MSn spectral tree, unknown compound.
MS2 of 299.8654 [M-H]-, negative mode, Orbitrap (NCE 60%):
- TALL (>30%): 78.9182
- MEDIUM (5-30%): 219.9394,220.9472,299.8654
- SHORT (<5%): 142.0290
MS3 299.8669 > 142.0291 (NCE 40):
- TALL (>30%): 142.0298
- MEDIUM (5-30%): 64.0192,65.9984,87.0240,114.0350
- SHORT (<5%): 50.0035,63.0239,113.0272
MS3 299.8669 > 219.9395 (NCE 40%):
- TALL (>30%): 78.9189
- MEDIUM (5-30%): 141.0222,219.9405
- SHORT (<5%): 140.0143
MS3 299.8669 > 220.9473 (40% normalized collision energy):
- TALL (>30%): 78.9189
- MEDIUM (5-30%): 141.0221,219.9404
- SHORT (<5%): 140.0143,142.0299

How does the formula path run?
C9H4Br2NO- -(Br2)-> C9H4NO-
C9H4Br2NO- -(BrH)-> C9H3BrNO-
C9H4Br2NO- -(Br)-> C9H4BrNO-
{"formula": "C9H5Br2NO", "class": "Indoles and derivatives", "smiles": "O=Cc1c[nH]c2cc(Br)c(Br)cc12", "name": "5,6-Dibromo-1H-indole-3-carbaldehyde"}
